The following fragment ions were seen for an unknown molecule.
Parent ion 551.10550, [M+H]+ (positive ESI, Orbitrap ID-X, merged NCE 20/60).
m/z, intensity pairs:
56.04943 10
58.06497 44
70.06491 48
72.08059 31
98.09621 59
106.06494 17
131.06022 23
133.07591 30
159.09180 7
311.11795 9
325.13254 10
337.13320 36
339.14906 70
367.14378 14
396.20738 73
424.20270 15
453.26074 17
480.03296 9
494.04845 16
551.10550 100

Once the [M+H]+ adduct is accounted for, M = 551.10550 - 1.0073 = 550.0982 Da.
The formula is C25H23IN6O (+0.8 ppm, RDBE 17).
How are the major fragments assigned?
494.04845 C22H17IN5O+, loss of C3H7N
424.20270 C25H24N6O+, loss of an iodine radical (I)
396.20738 C24H24N6+, loss of CIO
367.14378 C22H17N5O+, loss of C3H7IN
72.08059 C4H10N+, loss of C21H14IN5O
70.06491 C4H8N+, loss of C21H16IN5O
58.06497 C3H8N+, loss of C22H16IN5O
Fragment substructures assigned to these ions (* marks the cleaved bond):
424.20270 *c1cc(-c2nc3ccc(-c4nc5ccc(N6CCN(C)CC6)cc5[nH]4)cc3[nH]2)ccc1O
It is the C25H23IN6O compound drawn as CN1CCN(c2ccc3nc(-c4ccc5nc(-c6ccc(O)c(I)c6)[nH]c5c4)[nH]c3c2)CC1.
